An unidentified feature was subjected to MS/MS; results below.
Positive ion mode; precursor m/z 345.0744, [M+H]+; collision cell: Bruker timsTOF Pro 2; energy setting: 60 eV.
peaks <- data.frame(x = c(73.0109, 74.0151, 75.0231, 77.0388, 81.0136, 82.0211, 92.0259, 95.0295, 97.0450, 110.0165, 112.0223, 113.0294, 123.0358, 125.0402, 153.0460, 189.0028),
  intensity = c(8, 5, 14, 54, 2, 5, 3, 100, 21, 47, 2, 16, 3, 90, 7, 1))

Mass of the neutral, [M+H]+ basis: 345.0744 - 1.0073 = 344.0671 Da
Mass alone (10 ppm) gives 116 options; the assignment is C14H17FN2O3S2, error +1.9 ppm, RDBE 7.
Product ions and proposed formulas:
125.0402 C7H6FO+, loss of C7H12N2O2S2
113.0294 C5H7NS+, loss of C9H11FNO3S
110.0165 C6H3FO+, loss of C8H15N2O2S2
97.0450 C6H6F+, loss of C8H12N2O3S2
95.0295 C6H4F+, loss of C8H14N2O3S2
82.0211 C5H3F+, loss of C9H15N2O3S2
77.0388 C6H5+, loss of C8H13FN2O3S2; phenyl
75.0231 C6H3+, loss of C8H15FN2O3S2
74.0151 C6H2+, loss of C8H16FN2O3S2
Likely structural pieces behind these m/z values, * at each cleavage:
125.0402 *c1ccc(F)c(OC)c1
113.0294 *Cc1ncc(C)s1
110.0165 *Oc1cc(*)ccc1F
97.0450 *c1ccc(F)c(*)c1
These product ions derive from c1(S(=O)(=O)N(C)CCc2ncc(C)s2)ccc(F)c(OC)c1, molecular formula C14H17FN2O3S2.
